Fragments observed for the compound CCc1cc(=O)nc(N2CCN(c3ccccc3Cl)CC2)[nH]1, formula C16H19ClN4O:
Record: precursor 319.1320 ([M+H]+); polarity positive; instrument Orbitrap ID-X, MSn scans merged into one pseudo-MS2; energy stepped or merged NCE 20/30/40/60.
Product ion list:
**minor** 42.034 [C2H4N+], 44.049 [C2H6N+], 56.049 [C3H6N+], 69.008, 81.033, 118.065 [C8H8N+], 150.066 [C7H8N3O+], 151.074
**intermediate** 53.039 [C4H5+], 69.045 [C3H5N2+], 86.071, 98.060, 119.073 [C8H9N+], 123.055 [C6H7N2O+], 154.042 [C8H9ClN+], 192.113 [C10H14N3O+]
**dominant** 166.097 [C8H12N3O+], 319.132 [C16H20ClN4O+]
